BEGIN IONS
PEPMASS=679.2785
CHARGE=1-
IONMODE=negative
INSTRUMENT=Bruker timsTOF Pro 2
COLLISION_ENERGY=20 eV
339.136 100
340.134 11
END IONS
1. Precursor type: [2M-H]-
2. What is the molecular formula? C16H21FN2O5
3. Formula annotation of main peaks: 339.136 C16H20FN2O5-
